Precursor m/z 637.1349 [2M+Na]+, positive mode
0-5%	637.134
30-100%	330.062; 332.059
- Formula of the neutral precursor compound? C14H14ClN3O3
- Which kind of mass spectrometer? Bruker timsTOF Pro 2
- Energy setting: 20 eV
- Collision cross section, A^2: 253.6
